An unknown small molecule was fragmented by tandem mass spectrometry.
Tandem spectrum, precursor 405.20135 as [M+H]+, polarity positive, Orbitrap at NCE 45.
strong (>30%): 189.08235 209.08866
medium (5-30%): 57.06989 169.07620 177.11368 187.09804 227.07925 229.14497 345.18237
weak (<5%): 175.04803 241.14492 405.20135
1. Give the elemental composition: C20H23F3N6
2. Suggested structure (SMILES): CC(C)(C)c1ccc2nnc(C3CCN(c4ncccc4C(F)(F)F)CC3)n2n1
